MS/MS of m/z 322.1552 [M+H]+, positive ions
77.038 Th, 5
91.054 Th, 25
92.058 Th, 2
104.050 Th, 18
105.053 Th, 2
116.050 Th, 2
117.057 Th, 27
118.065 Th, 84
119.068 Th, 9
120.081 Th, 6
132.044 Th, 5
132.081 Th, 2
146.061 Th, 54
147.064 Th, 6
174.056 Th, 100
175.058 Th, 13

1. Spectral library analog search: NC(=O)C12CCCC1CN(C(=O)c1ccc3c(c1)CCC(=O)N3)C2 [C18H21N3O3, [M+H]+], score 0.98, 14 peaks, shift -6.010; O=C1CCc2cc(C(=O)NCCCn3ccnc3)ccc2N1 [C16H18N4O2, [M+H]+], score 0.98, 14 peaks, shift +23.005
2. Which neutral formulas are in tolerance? C19H19N3O2 (+0.6 ppm), C11H20F5N3O2 (+1.1 ppm), C12H24N3O5P (+8.0 ppm), C7H16F5N9 (+9.5 ppm); 34 CHNOPSFCl formulas within 10 ppm
3. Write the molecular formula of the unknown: C19H19N3O2
4. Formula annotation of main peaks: 174.056 C10H8NO2+; 146.061 C9H8NO+; 118.065 C8H8N+; 117.057 C8H7N+; 91.054 C7H7+
5. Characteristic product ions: 91.054 = benzyl/tropylium; 77.038 = phenyl
6. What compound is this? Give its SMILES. O=C(Nc1ccc2c(c1)CNCC2)c1ccc2c(c1)CCC(=O)N2
7. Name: 2-oxo-N-(1,2,3,4-tetrahydroisoquinolin-7-yl)-1,2,3,4-tetrahydroquinoline-6-carboxamide
8. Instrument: Bruker timsTOF Pro 2
9. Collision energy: 60 eV
10. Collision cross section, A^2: 197.6
